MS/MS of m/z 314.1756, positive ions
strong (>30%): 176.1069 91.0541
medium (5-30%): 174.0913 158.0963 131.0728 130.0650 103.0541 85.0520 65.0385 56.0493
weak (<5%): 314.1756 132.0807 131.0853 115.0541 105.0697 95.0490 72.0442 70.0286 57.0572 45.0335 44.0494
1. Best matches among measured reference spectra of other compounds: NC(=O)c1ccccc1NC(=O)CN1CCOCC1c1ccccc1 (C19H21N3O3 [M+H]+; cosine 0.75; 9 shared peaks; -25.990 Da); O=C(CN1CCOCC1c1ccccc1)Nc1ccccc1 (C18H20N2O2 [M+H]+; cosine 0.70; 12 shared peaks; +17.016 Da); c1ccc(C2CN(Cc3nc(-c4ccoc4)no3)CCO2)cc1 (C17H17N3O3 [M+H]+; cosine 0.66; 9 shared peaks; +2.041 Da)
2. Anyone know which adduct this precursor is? [M+H]+
3. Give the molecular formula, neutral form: C19H23NO3
4. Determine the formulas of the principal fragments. 176.1069 C11H14NO+, 174.0913 C11H12NO+, 131.0728 C9H9N+, 130.0650 C9H8N+, 91.0541 C7H7+, 85.0520 C4H7NO+, 65.0385 C5H5+, 56.0493 C3H6N+
5. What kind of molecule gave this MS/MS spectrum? Benzenoids > Phenol ethers
6. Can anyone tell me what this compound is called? Reboxetine
7. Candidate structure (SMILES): CCOc1ccccc1OC(c1ccccc1)C1CNCCO1
8. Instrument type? Orbitrap ID-X, MSn scans merged into one pseudo-MS2
9. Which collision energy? merged NCE 15/20/40/60
